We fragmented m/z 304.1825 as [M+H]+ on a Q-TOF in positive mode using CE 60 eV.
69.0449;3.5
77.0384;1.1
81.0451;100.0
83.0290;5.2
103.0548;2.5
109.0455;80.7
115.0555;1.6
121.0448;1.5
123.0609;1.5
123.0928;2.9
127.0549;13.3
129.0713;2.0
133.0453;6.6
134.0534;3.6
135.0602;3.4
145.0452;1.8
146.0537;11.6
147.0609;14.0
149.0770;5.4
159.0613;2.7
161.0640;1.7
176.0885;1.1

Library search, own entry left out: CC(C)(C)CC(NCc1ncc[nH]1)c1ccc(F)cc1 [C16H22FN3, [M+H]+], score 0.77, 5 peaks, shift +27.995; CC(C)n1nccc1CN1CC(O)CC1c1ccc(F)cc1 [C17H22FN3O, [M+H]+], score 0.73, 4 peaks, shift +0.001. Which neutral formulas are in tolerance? C17H22FN3O (+1.8 ppm), C20H21N3 (+5.5 ppm), C17H25N3S (-5.6 ppm), C12H22F5N3 (+6.1 ppm); 16 CHNOPSFCl formulas within 10 ppm. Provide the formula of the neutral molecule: C17H22FN3O. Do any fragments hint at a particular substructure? 109.0455 = fluorobenzyl. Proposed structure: N1(Cc2nccn2C(C)C)CC(O)CC1c1ccc(F)cc1.
